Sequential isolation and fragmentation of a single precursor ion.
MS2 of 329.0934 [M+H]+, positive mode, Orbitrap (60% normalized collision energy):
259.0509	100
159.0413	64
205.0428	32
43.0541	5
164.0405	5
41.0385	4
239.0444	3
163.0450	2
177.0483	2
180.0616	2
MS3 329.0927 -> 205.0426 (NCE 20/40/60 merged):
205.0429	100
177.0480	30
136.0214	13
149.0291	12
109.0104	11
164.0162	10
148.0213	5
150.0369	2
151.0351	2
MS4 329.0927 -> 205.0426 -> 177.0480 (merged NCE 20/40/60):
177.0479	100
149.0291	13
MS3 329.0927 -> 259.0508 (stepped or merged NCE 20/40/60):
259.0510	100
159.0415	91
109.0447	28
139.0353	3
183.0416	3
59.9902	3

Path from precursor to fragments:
C15H16F3N2OS+ -(C4H6O)-> C11H10F3N2S+
FORMULA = C15H15F3N2OS
SMILES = CC(C)C(=O)Nc1ncc(Cc2cccc(C(F)(F)F)c2)s1
